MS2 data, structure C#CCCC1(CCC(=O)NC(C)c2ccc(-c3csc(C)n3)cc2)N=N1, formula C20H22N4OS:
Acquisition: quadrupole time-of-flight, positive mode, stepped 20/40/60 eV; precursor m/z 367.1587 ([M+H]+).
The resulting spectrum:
strong (>30%): 128.063 202.070
medium (5-30%): 115.055 117.070 161.042
weak (<5%): 127.055 187.046
